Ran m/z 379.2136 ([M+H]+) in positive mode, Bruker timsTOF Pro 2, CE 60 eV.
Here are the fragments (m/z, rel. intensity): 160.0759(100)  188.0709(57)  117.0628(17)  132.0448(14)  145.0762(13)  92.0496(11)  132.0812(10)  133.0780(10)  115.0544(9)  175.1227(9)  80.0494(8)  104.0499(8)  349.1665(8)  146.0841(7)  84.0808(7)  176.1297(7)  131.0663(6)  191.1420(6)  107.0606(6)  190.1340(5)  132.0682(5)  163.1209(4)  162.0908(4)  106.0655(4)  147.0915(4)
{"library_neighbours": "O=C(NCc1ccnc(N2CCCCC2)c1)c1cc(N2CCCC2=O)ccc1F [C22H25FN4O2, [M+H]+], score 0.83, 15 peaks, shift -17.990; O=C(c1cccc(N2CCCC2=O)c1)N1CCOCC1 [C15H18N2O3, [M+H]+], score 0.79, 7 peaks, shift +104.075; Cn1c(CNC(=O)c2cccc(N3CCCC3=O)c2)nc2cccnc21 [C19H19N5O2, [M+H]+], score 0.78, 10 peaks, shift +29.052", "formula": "C22H26N4O2", "groups": "amide, lactam, benzene ring, pyridine, piperidine", "smiles": "O=C(NCc1ccnc(N2CCCCC2)c1)c1cccc(N2CCCC2=O)c1", "name": "3-(2-oxopyrrolidin-1-yl)-N-{[2-(piperidin-1-yl)pyridin-4-yl]methyl}benzamide"}
